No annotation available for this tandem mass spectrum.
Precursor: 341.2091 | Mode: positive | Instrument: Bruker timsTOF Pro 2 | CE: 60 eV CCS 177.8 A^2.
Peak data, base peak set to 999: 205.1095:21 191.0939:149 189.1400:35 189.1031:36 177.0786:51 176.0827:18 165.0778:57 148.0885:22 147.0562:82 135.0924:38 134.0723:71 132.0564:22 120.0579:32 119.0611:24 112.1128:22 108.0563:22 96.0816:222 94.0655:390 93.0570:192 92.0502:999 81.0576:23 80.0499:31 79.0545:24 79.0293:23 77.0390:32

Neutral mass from [M+H]+: 341.2091 - 1.0073 = 340.2018 Da.
34 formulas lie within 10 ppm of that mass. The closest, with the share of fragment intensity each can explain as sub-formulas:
C15H25FN6O2 -1.4 ppm, 93%
C18H24N6O +2.0 ppm, 92%
C16H29N4O2P -2.9 ppm, 93%
C18H32N2S2 +3.3 ppm, 79%
C15H28N6OS -8.0 ppm, 92%
Fragment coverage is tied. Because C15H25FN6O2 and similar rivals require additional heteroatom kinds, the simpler C18H24N6O is chosen (+2.0 ppm; RDBE 10).
The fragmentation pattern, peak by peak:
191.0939 C9H11N4O+, loss of C9H14N2
165.0778 C7H9N4O+, loss of C11H16N2
147.0562 C8H7N2O+, loss of C10H18N4
134.0723 C7H8N3+, loss of C11H17N3O
96.0816 C6H10N+, loss of C12H15N5O
94.0655 C6H8N+, loss of C12H17N5O
92.0502 C6H6N+, loss of C12H19N5O
The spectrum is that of N-methyl-6-[({1-[(pyridin-3-yl)methyl]piperidin-3-yl}methyl)amino]pyridazine-3-carboxamide, C18H24N6O, SMILES CNC(=O)c1ccc(NCC2CCCN(Cc3cccnc3)C2)nn1.
